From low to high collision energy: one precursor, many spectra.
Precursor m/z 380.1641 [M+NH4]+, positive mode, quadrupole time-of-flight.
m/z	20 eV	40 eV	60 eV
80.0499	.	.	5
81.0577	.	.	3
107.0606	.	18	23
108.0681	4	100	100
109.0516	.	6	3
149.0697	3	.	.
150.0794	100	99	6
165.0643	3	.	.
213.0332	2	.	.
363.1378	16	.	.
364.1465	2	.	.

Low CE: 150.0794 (C8H10N2O+) most intense. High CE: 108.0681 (C6H8N2+) most intense.
Question: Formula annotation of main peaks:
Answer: 363.1378 C18H23N2O4S+, 150.0794 C8H10N2O+, 108.0681 C6H8N2+, 107.0606 C6H7N2+
Question: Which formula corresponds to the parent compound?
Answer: C18H22N2O4S
Question: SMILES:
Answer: COc1ccc(C(C)C)cc1S(=O)(=O)Nc1ccc(NC(C)=O)cc1
